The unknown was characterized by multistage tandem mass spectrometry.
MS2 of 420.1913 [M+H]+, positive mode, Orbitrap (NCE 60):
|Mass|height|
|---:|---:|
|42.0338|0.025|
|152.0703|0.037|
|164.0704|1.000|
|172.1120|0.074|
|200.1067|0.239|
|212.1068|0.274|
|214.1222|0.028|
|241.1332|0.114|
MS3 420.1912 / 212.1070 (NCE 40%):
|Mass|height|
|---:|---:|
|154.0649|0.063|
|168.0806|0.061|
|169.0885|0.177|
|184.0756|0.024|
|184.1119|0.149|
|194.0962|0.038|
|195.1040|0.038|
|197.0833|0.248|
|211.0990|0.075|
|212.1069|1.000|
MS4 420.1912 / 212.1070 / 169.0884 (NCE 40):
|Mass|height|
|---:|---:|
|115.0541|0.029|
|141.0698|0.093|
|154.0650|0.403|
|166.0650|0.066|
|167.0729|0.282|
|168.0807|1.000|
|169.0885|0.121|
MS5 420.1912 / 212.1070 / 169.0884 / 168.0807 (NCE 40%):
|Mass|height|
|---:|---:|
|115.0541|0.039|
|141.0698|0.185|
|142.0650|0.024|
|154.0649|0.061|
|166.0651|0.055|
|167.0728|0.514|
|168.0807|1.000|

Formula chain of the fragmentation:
C24H26N3O4+, minus C10H12N2O3 gives C14H14NO+, minus C2H3O gives C12H11N+, minus H gives C12H10N+
Formula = C24H25N3O4
Smiles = Cc1cc(C)c2[nH]c3c(c(=O)c2c1)CN(CC(=O)Nc1ccc2c(c1)OCCO2)CC3
